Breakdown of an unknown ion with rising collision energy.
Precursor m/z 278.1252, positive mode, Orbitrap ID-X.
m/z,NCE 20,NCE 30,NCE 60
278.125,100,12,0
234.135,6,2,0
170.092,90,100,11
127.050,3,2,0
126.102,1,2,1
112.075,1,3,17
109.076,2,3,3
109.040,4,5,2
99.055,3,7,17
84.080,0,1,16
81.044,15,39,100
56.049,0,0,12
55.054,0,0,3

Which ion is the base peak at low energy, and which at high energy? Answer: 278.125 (C12H16N5O3+) and 81.044 (C4H5N2+), respectively.
Q: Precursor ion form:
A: [M+H]+
Q: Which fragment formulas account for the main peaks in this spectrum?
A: 170.092 C7H12N3O2+; 112.075 C6H10NO+; 99.055 C4H7N2O+; 84.080 C5H10N+; 81.044 C4H5N2+; 56.049 C3H6N+
Q: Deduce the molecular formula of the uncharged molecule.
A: C12H15N5O3
Q: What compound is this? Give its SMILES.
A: c1(CC(=O)N2CCC(c3n[nH]c(=O)o3)CC2)ccn[nH]1
